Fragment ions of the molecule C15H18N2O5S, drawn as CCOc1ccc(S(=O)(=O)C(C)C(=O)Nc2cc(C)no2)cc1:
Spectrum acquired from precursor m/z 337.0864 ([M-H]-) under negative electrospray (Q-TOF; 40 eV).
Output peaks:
63.9627:15 92.0262:2 93.0015:27 108.0207:4 121.0663:22 155.9885:12 184.0193:4 185.0279:100 213.0589:6
Ion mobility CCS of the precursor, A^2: 170.9
